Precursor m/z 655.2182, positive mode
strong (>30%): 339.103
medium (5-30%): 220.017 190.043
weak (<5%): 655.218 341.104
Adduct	[2M+Na]+
Formula	C18H20O3S
Fragments	339.103 C18H20NaO3S+, 220.017 C9H9NaO3S+, 190.043 C9H11NaOS+
Smiles	c1ccc2c(c1CS(=O)Cc1cc(C)ccc1C)OCCO2
Name	5-{[(2,5-dimethylphenyl)methanesulfinyl]methyl}-2,3-dihydro-1,4-benzodioxine
Instrument	Bruker timsTOF Pro 2
Collision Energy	stepped 20/40/60 eV
Ccs	296.4
